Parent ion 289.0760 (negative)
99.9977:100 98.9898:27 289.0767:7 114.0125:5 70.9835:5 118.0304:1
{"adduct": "[M-H]-", "formula": "C13H14N4O2S", "fragments": "114.0125 C3H4N3S-; 99.9977 C2H2N3S-; 98.9898 C4H3OS-", "groups": "lactam, methoxy, thioether, benzene ring", "smiles": "COc1ccccc1N1CCC(Sc2nnc[nH]2)C1=O", "instrument": "Bruker timsTOF Pro 2", "collision_energy": "stepped 20/40/60 eV", "ccs": "164.7"}
